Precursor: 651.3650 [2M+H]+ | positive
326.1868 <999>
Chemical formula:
C19H23N3O2
Instrument:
Bruker timsTOF Pro 2
Energy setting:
20 eV
Collision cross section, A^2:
258.7
